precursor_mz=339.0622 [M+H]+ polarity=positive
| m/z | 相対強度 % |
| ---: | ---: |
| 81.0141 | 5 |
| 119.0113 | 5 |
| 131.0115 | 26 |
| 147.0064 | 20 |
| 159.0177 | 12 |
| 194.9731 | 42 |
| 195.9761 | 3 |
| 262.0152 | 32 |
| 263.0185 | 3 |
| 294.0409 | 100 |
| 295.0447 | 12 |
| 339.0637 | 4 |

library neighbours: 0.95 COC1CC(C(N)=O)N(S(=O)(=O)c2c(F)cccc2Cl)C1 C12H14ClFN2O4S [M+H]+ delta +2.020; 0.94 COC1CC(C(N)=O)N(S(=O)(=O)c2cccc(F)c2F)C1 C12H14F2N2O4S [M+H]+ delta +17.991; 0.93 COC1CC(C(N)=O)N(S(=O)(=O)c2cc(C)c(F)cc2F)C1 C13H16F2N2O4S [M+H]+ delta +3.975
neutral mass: 338.0548
candidate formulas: C12H13F3N2O4S (+0.3 ppm), C7H17ClF2N6OS2 (-3.7 ppm), C19H15O2PS (+5.6 ppm), C11H11N6O5P (+6.1 ppm), C14H12ClFN4O3 (-9.7 ppm); 124 CHNOPSFCl formulas within 10 ppm
formula: C12H13F3N2O4S
precursor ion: C12H14F3N2O4S+
fragments: 294.0409 C11H11F3NO3S+, 262.0152 C10H7F3NO2S+, 194.9731 C6H2F3O2S+
smiles: COC1CC(C(N)=O)N(S(=O)(=O)c2ccc(F)c(F)c2F)C1
instrument: Bruker timsTOF Pro 2
collision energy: stepped 20/40/60 eV
ccs: 164.4
